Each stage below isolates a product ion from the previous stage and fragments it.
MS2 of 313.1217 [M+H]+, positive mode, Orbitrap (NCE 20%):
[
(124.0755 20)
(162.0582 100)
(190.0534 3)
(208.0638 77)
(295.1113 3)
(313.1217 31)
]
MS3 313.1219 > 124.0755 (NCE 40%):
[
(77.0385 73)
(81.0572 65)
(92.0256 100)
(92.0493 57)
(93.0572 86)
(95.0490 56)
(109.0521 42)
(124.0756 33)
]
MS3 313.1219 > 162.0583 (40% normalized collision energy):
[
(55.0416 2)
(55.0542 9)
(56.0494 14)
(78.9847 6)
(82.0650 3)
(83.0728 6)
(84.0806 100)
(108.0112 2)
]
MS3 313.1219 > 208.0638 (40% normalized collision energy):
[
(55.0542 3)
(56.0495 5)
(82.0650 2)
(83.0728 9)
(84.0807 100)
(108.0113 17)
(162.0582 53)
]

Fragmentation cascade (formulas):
C14H21N2O4S+ -(C7H11NO3S)-> C7H10NO+
C14H21N2O4S+ -(C8H9NO2)-> C6H12NO2S+
Question: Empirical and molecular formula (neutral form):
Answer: C14H20N2O4S
Question: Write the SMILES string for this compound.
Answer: O=S(C)(=O)N1CCCC(C(=O)Nc2ccccc2OC)C1
Question: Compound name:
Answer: N-(2-methoxyphenyl)-1-(methylsulfonyl)piperidine-3-carboxamide
